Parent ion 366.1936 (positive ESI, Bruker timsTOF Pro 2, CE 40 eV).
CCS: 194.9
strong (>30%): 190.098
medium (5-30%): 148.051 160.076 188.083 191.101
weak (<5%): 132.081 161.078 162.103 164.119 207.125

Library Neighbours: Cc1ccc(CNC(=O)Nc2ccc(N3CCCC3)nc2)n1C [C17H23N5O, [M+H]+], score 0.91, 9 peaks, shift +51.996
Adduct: [M+H]+
Formula: C20H23N5O2
Groups: lactam; urea; benzene ring; pyridine; pyrrolidine
Smiles: O=C(Nc1ccc(N2CCCC2)nc1)NC1CC(=O)N(c2ccccc2)C1
